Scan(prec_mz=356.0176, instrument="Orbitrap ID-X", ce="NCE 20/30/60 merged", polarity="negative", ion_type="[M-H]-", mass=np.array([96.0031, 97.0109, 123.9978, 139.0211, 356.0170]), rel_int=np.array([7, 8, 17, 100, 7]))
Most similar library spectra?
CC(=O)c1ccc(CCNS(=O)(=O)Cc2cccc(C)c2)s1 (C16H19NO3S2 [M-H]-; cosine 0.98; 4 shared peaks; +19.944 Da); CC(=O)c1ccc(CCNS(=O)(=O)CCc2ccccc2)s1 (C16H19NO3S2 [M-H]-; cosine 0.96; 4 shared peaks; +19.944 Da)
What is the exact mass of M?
357.0260
Candidate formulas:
C16H11N3O3S2 (+1.9 ppm), C15H16ClNO3S2 (-3.2 ppm), C12H15F3NO2PS2 (+4.2 ppm), C9H5F6N7S (+4.9 ppm), C13H9F2N3O5S (+5.0 ppm); 66 CHNOPSFCl formulas within 5 ppm
Which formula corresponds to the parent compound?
C15H16ClNO3S2
Substructures:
ketone, sulfonamide, benzene ring, thiophene, aryl chloride
Structure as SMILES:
CC(=O)c1ccc(CCNS(=O)(=O)c2cccc(Cl)c2C)s1
